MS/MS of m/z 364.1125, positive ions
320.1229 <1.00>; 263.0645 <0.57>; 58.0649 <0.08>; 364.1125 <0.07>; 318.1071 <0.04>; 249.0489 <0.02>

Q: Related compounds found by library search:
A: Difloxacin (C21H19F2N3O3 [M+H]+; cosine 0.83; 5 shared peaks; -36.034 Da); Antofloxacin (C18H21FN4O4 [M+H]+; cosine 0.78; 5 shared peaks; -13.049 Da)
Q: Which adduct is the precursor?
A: [M+H]+
Q: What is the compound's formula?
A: C17H18FN3O3S
Q: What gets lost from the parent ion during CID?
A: CO2 (carbon dioxide) to 320.1229
Q: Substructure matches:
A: carboxylic acid, tertiary amine, aniline nitrogen, thioether, benzene ring, pyridine, piperazine
Q: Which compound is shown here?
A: Rufloxacin
Q: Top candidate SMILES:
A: CN1CCN(c2c(F)cc3c(=O)c(C(=O)O)cn4c3c2SCC4)CC1
Q: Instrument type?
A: Orbitrap ID-X
Q: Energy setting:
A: NCE 30
